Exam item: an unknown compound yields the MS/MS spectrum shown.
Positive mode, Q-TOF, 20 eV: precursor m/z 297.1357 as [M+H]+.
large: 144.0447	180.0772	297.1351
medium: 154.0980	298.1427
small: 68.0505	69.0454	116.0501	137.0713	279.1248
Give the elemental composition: C16H16N4O2
Connectivity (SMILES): O=C(NC1CC(O)C1n1cccn1)c1cc2ccccc2[nH]1
